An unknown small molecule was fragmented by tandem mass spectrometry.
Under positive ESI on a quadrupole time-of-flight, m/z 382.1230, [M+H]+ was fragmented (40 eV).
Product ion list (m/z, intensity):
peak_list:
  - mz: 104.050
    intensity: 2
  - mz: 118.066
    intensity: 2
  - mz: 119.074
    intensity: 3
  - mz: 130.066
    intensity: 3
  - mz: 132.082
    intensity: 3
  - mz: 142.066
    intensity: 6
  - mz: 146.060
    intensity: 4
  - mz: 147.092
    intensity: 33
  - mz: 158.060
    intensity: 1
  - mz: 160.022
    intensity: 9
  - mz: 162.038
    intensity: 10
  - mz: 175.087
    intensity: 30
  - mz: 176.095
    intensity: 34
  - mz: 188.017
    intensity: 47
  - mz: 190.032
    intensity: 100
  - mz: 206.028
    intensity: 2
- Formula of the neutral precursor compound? C20H19N3O3S
- SMILES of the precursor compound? c1cnc2c(S(=O)(=O)N3CCNC(=O)C3c3ccccc3)c(C)ccc2c1
